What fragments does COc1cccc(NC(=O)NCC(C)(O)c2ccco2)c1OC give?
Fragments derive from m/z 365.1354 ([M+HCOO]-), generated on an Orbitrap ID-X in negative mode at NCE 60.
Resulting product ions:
(137.0476,333)
(122.0242,177)
(44.9977,999)
(41.9980,570)
